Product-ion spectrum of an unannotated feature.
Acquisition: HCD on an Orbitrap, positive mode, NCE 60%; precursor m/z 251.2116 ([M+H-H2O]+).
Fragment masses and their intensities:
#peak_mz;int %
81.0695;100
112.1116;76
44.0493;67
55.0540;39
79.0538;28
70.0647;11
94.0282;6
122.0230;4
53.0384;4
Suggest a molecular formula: C15H28N2O2. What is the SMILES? CN(CC1(O)CCCC1)C(=O)NC1CCCCCC1.
